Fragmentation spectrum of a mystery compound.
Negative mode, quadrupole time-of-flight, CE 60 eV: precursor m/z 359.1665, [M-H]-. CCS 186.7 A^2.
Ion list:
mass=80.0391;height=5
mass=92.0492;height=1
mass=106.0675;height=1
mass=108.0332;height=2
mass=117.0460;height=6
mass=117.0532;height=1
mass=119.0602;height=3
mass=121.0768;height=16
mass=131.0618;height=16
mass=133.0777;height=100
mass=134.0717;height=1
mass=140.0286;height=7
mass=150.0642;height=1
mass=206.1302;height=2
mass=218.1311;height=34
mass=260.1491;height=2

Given [M-H]-, one obtains M = 359.1665 + 1.0073 = 360.1738 Da.
Entry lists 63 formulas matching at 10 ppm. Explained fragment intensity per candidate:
C17H24N6OS +1.5 ppm, 97%
C14H25FN6O2S -1.7 ppm, 100%
C14H22F2N6O3 +4.5 ppm, 100%
Coverage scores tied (C17H24N6OS, C14H22F2N6O3); formula set to C17H24N6OS (+1.5 ppm, RDBE 9).
Explaining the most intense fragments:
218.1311 C12H16N3O-, loss of C5H7N3S
140.0286 C5H6N3S-, loss of C12H17N3O
133.0777 C8H9N2-, loss of C9H14N4OS
131.0618 C8H7N2-, loss of C9H16N4OS
121.0768 C7H9N2-, loss of C10H14N4OS
117.0460 C7H5N2-, loss of C10H18N4OS
80.0391 C4H4N2-, loss of C13H19N4OS
Pieces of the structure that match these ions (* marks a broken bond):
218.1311 *CC1CCn2ncc(C(=O)NC(C)C)c2C1
140.0286 *Nc1nc(C2CC2)ns1
133.0777 *CC1CCn2ncc(*)c2C1
131.0618 *CC1CCn2ncc(*)c2C1
Candidate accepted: CC(C)NC(=O)c1cnn2c1CC(CNc1nc(C3CC3)ns1)CC2, C17H24N6OS.
